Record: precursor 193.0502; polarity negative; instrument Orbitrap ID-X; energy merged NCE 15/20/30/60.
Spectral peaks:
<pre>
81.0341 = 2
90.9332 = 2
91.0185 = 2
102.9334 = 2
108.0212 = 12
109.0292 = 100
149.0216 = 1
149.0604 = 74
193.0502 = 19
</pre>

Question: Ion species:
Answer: [M-H]-
Question: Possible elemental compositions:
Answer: C8H12F2OS (-1.1 ppm), C5H11ClN4O2 (+2.2 ppm), C10H10O4 (-2.2 ppm), C11H11FS (+4.8 ppm)
Question: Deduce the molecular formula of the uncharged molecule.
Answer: C10H10O4
Question: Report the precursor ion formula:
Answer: C10H9O4-
Question: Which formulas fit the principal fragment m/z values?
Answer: 149.0604 C9H9O2-; 109.0292 C6H5O2-; 108.0212 C6H4O2-
Question: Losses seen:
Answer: CO2 (carbon dioxide) to 149.0604
Question: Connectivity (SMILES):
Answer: CC1(C(=O)O)COc2ccccc2O1
